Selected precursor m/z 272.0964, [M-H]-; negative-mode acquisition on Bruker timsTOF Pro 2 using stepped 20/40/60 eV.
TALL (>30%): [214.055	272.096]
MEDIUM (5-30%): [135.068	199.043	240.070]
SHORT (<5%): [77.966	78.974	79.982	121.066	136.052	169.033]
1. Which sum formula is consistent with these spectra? C12H19NO4S
2. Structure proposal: COc1cc(C)c(C)cc1S(=O)(=O)NCC(C)O
